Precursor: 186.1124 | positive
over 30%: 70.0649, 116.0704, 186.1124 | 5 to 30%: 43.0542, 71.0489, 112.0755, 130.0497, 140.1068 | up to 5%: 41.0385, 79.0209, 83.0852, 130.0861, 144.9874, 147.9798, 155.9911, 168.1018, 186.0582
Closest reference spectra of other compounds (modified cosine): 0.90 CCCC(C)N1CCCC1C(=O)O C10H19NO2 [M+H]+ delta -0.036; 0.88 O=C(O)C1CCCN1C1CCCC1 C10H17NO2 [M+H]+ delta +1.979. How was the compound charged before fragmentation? [M+H]+. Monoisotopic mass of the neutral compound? 185.1052. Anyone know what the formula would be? C9H15NO3. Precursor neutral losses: CH2O2 (formic acid (or H2O + CO)) to 140.1068. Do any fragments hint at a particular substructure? 70.0649 = pyrrolinium (proline/pyrrolidine immonium). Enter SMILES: CC(C)C(=O)N1CCCC1C(=O)O. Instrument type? Orbitrap ID-X. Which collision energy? 15% (normalized).
